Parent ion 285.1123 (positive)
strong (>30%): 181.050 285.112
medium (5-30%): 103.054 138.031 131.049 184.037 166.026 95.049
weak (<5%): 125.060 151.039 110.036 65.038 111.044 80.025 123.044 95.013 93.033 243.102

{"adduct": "[M+H]+", "formula": "C17H16O4", "np_class": "Shikimates and Phenylpropanoids / Flavonoids", "name": "Flavokawain b", "smiles": "COc1cc(O)c(C(=O)C=Cc2ccccc2)c(OC)c1", "instrument": "Orbitrap ID-X", "collision_energy": "merged NCE 20/30/60"}
